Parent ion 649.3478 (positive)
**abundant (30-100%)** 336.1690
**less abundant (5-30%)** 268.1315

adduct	[2M+Na]+
neutral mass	313.1790
formula	C18H23N3O2
fragments	336.1690 C18H23N3NaO2+, 268.1315 C15H19NNaO2+
name	1-(8-methoxy-1-methyl-2,3,4,5-tetrahydro-1H-3-benzazepin-3-yl)-3-(1H-pyrazol-1-yl)propan-1-one
smiles	COc1ccc2c(c1)C(C)CN(C(=O)CCn1cccn1)CC2
instrument	Bruker timsTOF Pro 2
collision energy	60 eV
ccs	241.5
